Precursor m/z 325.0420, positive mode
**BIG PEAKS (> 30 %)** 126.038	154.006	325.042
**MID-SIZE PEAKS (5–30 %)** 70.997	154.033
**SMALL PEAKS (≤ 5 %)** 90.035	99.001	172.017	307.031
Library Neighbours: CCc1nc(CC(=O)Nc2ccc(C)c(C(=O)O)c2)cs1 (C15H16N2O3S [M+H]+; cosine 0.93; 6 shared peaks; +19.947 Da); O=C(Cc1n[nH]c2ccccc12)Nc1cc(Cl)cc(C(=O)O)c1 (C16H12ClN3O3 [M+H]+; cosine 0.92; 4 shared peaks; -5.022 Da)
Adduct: [M+H]+
Formula: C14H13ClN2O3S
Fragments: 307.031 C14H12ClN2O2S+; 154.033 C7H8NOS+; 154.006 C7H5ClNO+; 126.038 C6H8NS+
Groups: carboxylic acid, amide, benzene ring, thiazole, aryl chloride
Smiles: n1c(CC(=O)Nc2ccc(C(=O)O)c(Cl)c2)csc1CC
Name: 2-chloro-4-[2-(2-ethyl-1,3-thiazol-4-yl)acetamido]benzoic acid
Instrument: Bruker timsTOF Pro 2
Collision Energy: stepped 20/40/60 eV
Ccs: 180.0
